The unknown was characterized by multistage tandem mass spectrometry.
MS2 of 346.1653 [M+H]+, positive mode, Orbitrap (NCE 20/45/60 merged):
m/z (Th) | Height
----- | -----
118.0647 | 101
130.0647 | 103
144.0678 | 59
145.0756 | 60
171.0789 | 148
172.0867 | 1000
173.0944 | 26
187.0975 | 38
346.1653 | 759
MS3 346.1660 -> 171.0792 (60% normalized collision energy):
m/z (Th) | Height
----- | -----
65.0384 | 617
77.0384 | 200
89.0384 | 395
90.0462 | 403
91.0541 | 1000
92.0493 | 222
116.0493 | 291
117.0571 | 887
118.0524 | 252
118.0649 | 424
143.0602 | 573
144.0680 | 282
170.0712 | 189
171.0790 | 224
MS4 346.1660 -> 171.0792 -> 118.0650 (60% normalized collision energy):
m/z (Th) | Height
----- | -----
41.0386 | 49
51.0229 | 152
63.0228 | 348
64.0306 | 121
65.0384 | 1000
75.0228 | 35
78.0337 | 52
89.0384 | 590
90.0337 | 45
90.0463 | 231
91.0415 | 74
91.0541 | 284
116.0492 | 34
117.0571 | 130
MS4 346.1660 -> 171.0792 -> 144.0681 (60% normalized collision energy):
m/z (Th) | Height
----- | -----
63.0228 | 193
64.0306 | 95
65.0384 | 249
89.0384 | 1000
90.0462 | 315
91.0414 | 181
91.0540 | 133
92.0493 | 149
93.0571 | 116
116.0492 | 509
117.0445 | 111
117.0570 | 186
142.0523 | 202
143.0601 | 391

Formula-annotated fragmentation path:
C20H20N5O+ -(C10H11N2O)-> C10H9N3+ -(C2HN2)-> C8H8N+
C20H20N5O+ -(C10H11N2O)-> C10H9N3+ -(CHN)-> C9H8N2+
Q: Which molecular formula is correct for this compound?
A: C20H19N5O
Q: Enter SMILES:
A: Cn1nccc1-c1ccc(CNC(=O)Cn2ccc3ccccc32)cn1
